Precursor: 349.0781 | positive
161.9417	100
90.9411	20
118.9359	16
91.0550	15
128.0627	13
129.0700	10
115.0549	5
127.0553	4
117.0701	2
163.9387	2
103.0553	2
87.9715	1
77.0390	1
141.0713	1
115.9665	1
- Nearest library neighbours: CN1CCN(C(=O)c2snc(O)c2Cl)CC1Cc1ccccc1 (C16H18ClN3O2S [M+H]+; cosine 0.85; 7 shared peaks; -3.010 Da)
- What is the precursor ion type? [M+H]+
- Monoisotopic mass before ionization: 348.0699
- Possible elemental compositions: C20H10F2N2O2 (-0.6 ppm), C12H14F2N4O4S (+1.3 ppm), C13H15F6O2P (-1.6 ppm), C17H17ClN2O2S (+2.6 ppm); 117 CHNOPSFCl formulas within 10 ppm
- What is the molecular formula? C17H17ClN2O2S
- Determine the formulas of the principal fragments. 161.9417 C4HClNO2S+; 118.9359 C3ClOS+; 91.0550 C7H7+
- Annotated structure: O=C(c1snc(O)c1Cl)N1CC(c2ccccc2)C2(CCC2)C1
- Instrument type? Bruker timsTOF Pro 2
- Which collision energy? 60 eV
- CCS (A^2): 178.7
